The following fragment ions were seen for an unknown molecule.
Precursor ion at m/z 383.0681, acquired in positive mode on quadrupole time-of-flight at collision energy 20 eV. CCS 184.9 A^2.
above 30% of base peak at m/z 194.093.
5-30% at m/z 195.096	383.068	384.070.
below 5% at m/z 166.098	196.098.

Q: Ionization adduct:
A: [M+H]+
Q: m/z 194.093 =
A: C9H12N3O2+
Q: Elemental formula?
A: C16H16Cl2N4O3
Q: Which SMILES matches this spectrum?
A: Cc1noc(C2CCCN(C(=O)C(=O)Nc3cccc(Cl)c3Cl)C2)n1
